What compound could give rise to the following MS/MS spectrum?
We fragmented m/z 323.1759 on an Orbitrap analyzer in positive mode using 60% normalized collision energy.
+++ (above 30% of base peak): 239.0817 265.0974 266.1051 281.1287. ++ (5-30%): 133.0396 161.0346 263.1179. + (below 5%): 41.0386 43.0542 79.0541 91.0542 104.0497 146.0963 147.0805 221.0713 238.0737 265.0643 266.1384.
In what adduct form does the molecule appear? [M+H]+. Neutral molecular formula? C20H22N2O2. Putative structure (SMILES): CC(C)c1ccc(-c2nc(=O)n(C(C)C)c3ccc(O)cc23)cc1.
